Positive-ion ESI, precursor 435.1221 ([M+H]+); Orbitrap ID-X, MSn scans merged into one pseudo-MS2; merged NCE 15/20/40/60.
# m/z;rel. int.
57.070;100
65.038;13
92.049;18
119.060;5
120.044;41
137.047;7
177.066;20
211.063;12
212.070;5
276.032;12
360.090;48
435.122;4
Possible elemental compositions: C20H22N2O7S (+0.1 ppm), C18H16F2N6O5 (-0.5 ppm), C11H21F6N4O5P (-1.3 ppm); 135 CHNOPSFCl formulas within 5 ppm. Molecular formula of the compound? C20H22N2O7S. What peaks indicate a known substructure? 57.070 = butyl cation. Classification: Benzenoids > Benzene and substituted derivatives > Benzoic acids and derivatives. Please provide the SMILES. CC(C)(C)C(=O)Oc1ccc(S(=O)(=O)Nc2ccccc2C(=O)NCC(=O)O)cc1. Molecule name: Sivelestat.
